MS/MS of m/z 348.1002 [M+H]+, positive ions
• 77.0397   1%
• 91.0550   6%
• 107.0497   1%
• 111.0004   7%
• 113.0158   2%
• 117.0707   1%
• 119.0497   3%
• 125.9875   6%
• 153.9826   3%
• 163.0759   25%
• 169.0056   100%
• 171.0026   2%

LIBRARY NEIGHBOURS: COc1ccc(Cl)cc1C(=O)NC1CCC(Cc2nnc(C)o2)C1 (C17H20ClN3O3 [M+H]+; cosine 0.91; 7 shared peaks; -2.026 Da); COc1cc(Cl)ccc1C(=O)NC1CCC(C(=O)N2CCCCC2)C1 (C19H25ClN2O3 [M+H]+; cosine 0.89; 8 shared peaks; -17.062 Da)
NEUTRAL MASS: 347.0924
CANDIDATE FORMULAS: C18H18ClNO4 (+1.4 ppm), C8H19ClFN7O3S (-3.9 ppm), C11H17N5O6S (+8.6 ppm); 85 CHNOPSFCl formulas within 10 ppm
FORMULA: C18H18ClNO4
FRAGMENTS: 169.0056 C8H6ClO2+; 163.0759 C10H11O2+; 111.0004 C6H4Cl+
DIAGNOSTIC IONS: 91.0550 = benzyl/tropylium
SMILES: COc1ccc(Cl)cc1C(=O)NCCc1ccc2c(c1)OCCO2
INSTRUMENT: Bruker timsTOF Pro 2
COLLISION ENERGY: 40 eV
CCS: 176.0
